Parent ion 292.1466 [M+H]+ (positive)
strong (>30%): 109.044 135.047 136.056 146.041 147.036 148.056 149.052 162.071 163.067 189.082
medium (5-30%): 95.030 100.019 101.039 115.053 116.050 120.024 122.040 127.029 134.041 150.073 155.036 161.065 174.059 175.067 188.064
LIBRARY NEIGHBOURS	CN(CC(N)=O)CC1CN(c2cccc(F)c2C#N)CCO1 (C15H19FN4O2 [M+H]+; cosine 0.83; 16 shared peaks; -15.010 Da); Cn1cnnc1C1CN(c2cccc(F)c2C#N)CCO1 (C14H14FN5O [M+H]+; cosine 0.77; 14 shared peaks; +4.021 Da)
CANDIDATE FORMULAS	C15H18FN3O2 (+3.5 ppm), C15H21N3OS (-4.2 ppm), C9H20F3N3O4 (-4.4 ppm), C10H19ClFN7 (+6.4 ppm); 21 CHNOPSFCl formulas within 10 ppm
FORMULA	C15H18FN3O2
FRAGMENTS	189.082 C11H10FN2+, 163.067 C9H8FN2+, 149.052 C8H6FN2+, 148.056 C9H7FN+, 147.036 C8H4FN2+, 146.041 C9H5FN+, 136.056 C8H7FN+, 135.047 C8H6FN+
DIAGNOSTIC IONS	109.044 = fluorobenzyl
RDBE	8
GROUPS	amide; methoxy; aniline nitrogen; nitrile; benzene ring; piperazine; aryl fluoride
SMILES	COC(C)C(=O)N1CCN(c2cccc(F)c2C#N)CC1
INSTRUMENT	Bruker timsTOF Pro 2
COLLISION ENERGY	60 eV
CCS	163.2
